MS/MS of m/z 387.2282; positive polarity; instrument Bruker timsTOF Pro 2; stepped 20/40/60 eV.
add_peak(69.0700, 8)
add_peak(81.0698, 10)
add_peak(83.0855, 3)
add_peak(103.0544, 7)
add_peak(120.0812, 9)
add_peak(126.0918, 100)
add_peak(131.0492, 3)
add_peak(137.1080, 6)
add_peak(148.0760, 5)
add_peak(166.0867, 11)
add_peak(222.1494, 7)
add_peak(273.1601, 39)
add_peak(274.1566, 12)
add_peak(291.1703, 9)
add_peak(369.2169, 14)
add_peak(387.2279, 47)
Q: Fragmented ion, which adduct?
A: [M+H]+
Q: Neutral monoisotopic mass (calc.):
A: 386.2206
Q: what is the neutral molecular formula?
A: C22H30N2O4
Q: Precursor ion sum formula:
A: C22H31N2O4+
Q: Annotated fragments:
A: 369.2169 C22H29N2O3+; 273.1601 C16H21N2O2+; 126.0918 C7H12NO+
Q: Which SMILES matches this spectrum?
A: O=C(NCC(C(=O)O)c1ccccc1)C1CCC(NC(=O)C2CCCC2)CC1
Q: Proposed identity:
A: 3-[(4-cyclopentaneamidocyclohexyl)formamido]-2-phenylpropanoic acid
